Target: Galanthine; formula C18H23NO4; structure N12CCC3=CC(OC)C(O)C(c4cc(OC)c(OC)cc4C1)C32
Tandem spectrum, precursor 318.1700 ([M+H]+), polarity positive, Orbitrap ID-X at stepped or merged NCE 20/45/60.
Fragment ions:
318.1700; 100 "C18H24NO4+" | 162.0676; 37 "C10H10O2+" | 147.0442; 13 "C9H7O2+" | 193.0863; 10 "C11H13O3+" | 286.1442; 9 "C17H20NO3+" | 237.1153; 6 "C16H15NO+" | 271.1209; 4 "C16H17NO3+" | 126.0913; 4 "C7H12NO+"
